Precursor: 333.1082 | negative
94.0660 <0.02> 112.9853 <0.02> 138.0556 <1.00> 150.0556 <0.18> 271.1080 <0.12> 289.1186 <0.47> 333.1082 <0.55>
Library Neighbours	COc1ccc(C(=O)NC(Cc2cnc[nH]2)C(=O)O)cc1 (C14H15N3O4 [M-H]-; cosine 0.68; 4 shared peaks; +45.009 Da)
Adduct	[M-H]-
Neutral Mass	334.1165
Candidate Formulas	C12H22F4N2S2 (-1.7 ppm), C16H18N2O6 (-3.0 ppm), C12H20ClFN6S (+3.6 ppm), C11H22Cl2F2N4O (+4.8 ppm); 35 CHNOPSFCl formulas within 5 ppm
Formula	C16H18N2O6
Fragments	289.1186 C15H17N2O4-, 150.0556 C8H8NO2-, 138.0556 C7H8NO2-
Class	Amino acids, peptides, and analogues
Smiles	COc1cccc(C(=O)NC2CC(N)(C(=O)O)C3C(C(=O)O)C23)c1
Instrument	Orbitrap ID-X
Collision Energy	NCE 20%
